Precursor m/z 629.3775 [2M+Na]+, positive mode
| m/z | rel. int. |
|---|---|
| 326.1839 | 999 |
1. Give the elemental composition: C17H25N3O2
2. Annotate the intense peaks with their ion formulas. 326.1839 C17H25N3NaO2+
3. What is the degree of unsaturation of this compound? 7
4. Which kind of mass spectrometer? Bruker timsTOF Pro 2
5. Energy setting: 20 eV
6. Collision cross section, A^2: 247.7
